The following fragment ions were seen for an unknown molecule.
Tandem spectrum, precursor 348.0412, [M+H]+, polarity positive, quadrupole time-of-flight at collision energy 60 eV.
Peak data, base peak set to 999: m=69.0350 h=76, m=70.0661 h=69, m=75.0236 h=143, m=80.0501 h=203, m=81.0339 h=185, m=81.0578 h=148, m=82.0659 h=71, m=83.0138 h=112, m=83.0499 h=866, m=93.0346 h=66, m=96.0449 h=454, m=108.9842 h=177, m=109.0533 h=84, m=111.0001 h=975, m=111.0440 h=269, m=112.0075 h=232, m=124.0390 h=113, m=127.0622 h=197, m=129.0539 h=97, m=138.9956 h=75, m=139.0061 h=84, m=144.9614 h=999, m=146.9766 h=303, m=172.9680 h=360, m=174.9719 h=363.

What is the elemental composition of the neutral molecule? C14H15Cl2NO5
Compound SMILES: O=C(O)CC1(NC(=O)COc2ccc(Cl)cc2Cl)CCOC1
